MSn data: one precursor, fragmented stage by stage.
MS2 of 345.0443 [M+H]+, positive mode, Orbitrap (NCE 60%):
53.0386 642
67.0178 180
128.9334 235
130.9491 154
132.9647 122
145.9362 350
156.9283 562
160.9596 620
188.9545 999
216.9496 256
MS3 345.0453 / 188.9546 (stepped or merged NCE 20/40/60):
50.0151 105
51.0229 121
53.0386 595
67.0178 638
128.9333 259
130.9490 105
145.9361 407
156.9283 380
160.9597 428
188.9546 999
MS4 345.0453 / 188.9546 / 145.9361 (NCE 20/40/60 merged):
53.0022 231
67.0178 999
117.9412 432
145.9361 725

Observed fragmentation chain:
C13H18BrN2O4+, minus C7H12N2O2 gives C6H6BrO2+, minus C2H3O gives C4H3BrO+
{"formula": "C13H17BrN2O4", "smiles": "COC(=O)c1cc(Br)oc1CN1CCN(C(C)=O)CC1"}
